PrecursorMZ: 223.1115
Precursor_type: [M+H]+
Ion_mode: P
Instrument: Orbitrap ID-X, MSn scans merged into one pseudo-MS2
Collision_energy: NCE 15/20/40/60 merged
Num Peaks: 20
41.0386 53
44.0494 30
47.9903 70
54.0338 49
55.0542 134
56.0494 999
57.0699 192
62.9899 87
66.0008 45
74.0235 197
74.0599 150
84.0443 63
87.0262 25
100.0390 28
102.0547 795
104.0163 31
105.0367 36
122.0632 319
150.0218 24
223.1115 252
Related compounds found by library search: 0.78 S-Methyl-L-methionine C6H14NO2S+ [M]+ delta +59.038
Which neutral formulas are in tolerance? C6H12F2N6O (+0.7 ppm), C16H14O (-1.1 ppm), C8H18N2O3S (+1.8 ppm), C11H14F4 (+4.8 ppm); 5 CHNOPSFCl formulas within 5 ppm
Molecular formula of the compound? C8H18N2O3S
Loss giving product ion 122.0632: C4H7NO2
Any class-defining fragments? 57.0699 = butyl cation
Determine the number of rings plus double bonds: 1
Compound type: Organic acids and derivatives > Carboxylic acids and derivatives > Amino acids, peptides, and analogues
In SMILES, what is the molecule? CCCCS(=N)(=O)CCC(N)C(=O)O
